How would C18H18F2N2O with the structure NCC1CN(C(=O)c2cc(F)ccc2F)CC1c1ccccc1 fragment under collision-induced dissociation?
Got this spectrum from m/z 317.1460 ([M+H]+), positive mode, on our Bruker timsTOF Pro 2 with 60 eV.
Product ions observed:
strong (>30%): 113.0200 141.0150
medium (5-30%): 91.0548 128.0624 141.0271
weak (<5%): 115.0542
Ion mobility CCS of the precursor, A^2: 176.1
